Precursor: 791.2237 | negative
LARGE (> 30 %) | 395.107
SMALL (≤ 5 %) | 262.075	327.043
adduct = [2M-H]-
formula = C21H20N2O4S
precursor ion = C42H39N4O8S2-
instrument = Bruker timsTOF Pro 2
collision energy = stepped 20/40/60 eV
ccs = 283.5
